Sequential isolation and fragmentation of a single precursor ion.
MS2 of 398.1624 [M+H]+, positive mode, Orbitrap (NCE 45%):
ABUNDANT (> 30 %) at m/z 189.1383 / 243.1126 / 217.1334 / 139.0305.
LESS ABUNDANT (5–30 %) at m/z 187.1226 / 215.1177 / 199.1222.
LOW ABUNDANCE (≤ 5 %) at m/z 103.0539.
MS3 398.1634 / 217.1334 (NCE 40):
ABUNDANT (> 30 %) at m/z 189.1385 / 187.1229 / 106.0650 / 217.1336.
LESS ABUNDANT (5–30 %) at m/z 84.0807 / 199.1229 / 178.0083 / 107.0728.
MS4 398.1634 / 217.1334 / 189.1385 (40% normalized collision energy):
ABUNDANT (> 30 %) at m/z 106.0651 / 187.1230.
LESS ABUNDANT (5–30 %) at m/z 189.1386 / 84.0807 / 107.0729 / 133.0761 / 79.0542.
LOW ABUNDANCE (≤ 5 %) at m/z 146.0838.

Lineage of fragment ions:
C22H25ClN3O2+, minus C9H8ClNO gives C13H17N2O+, minus CO gives C12H17N2+
- Give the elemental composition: C22H24ClN3O2
- Resolved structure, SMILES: CN1C(=O)C2CCCCN2c2ccc(C(=O)NCCc3ccc(Cl)cc3)cc21
- Known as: N-[2-(4-CHLOROPHENYL)ETHYL]-5-METHYL-6-OXO-5H,6H,6AH,7H,8H,9H,10H-PYRIDO[1,2-A]QUINOXALINE-3-CARBOXAMIDE
